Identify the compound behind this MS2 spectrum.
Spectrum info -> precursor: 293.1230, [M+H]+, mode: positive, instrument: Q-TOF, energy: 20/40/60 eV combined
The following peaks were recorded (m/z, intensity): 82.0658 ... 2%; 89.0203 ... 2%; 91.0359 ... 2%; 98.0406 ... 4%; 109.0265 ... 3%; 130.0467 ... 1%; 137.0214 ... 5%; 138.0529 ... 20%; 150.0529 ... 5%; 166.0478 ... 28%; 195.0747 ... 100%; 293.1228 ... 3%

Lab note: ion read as [M+H]+, so M = 293.1230 - 1.0073 = 292.1157 Da.
formula_candidates=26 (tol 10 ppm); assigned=C11H15F3N4O2; error=+3.5 ppm; rdbe=5
Explaining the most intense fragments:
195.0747 C7H10F3N2O+, loss of C4H6N2O
166.0478 C6H7F3NO+, loss of C5H9N3O
150.0529 C6H7F3N+, loss of C5H9N3O2
138.0529 C5H7F3N+, loss of C6H9N3O2
137.0214 C5H4F3O+, loss of C6H12N4O
109.0265 C4H4F3+, loss of C7H12N4O2
ID: CCc1nc(CN2CC(C(N)=O)C(C(F)(F)F)C2)no1  FORMULA: C11H15F3N4O2
